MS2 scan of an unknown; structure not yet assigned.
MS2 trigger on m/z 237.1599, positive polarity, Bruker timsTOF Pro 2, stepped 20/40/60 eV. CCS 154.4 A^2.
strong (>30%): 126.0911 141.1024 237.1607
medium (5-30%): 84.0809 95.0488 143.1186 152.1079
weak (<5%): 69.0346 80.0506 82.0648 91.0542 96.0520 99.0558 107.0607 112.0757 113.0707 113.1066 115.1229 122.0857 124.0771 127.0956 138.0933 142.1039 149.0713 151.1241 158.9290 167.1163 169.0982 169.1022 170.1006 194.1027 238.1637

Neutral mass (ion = [M+H-NH3]+): 237.1599 + 16.0193 = 253.1792 Da.
10 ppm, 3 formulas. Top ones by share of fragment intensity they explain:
C13H23N3O2 +0.6 ppm, 93%
C10H24FN3O3 -3.9 ppm, 14%
C8H24ClN7 +4.0 ppm, 14%
Unlike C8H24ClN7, C13H23N3O2 can explain m/z 152.1079, namely as C9H14NO+.
The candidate C13H23N3O2 wins on explained fragment intensity; error +0.6 ppm, RDBE 4.
Fragment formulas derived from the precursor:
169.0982 C8H13N2O2+, loss of C5H8
152.1079 C9H14NO+, loss of C4H7NO
143.1186 C7H15N2O+, loss of C6H6O
141.1024 C7H13N2O+, loss of C6H8O
126.0911 C7H12NO+, loss of C6H9NO
95.0488 C6H7O+, loss of C7H14N2O
84.0809 C5H10N+, loss of C8H11NO2
Parts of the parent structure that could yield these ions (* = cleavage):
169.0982 *C(=O)N1CCN(C)C(=O)C1(C)C
143.1186 *N1CCN(C)C(=O)C1(C)C
141.1024 *N1CCN(C)C(=O)C1(C)C
126.0911 *CCN(C)C(=O)C(*)(C)C
Identified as CN1CCN(C(=O)CC2(N)CCC2)C(C)(C)C1=O (molecular formula C13H23N3O2).
